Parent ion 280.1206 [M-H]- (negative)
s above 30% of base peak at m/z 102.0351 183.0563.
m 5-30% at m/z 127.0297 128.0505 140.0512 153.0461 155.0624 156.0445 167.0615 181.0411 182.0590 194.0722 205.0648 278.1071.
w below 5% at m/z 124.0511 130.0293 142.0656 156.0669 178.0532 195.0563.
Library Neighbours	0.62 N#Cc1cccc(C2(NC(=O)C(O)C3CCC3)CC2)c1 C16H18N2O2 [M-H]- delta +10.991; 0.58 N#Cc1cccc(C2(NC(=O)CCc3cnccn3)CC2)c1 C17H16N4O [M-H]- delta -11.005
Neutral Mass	281.1277
Formula	C15H15N5O
Fragments	183.0563 C11H7N2O-, 167.0615 C11H7N2-, 156.0445 C10H6NO-, 153.0461 C10H5N2-, 140.0512 C10H6N-, 128.0505 C9H6N-, 127.0297 C8H3N2-, 102.0351 C7H4N-
Smiles	CCn1nncc1C(=O)NC1(c2cccc(C#N)c2)CC1
Instrument	Bruker timsTOF Pro 2
Collision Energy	40 eV
Ccs	168.8
